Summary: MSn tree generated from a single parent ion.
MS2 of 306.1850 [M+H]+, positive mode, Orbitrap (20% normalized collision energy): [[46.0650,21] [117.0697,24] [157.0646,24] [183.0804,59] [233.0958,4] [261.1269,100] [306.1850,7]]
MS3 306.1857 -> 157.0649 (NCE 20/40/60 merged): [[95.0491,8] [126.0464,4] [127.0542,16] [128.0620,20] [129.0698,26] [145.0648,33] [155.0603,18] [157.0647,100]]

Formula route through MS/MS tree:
C21H24NO+ -(C10H15N)-> C11H9O+
- Molecular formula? C21H23NO
- What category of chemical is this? Naphthalenes
- Identify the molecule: Dapoxetine
- Putative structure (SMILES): CN(C)C(CCOc1cccc2ccccc12)c1ccccc1
